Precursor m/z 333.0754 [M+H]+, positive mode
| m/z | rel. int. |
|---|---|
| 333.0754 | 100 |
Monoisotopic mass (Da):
332.0685
Formula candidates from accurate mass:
C7H15Cl2FN8O2 (+0.7 ppm), C20H12O5 (-1.1 ppm), C13H18ClN2O4P (-3.5 ppm); 50 CHNOPSFCl formulas within 5 ppm
Provide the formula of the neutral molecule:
C20H12O5
What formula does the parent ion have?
C20H13O5+
Total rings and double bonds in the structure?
15
Instrument:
Orbitrap ID-X
CE:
NCE 20
